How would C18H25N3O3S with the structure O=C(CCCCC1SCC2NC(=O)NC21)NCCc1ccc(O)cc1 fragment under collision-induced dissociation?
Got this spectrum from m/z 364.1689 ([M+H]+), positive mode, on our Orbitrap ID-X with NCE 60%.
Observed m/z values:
ProductMz:
67.0540,79.0540,91.0541,93.0697,95.0490,97.0105,97.0395,103.0541,105.0698,121.0647,123.0262,139.0576,149.0420,151.0867,166.0687,167.0527,184.0794,199.0903,209.0749,227.0856
Height:
0.026,0.026,0.045,0.078,0.023,0.060,0.150,0.044,0.048,1.000,0.117,0.065,0.028,0.022,0.092,0.047,0.042,0.042,0.027,0.102
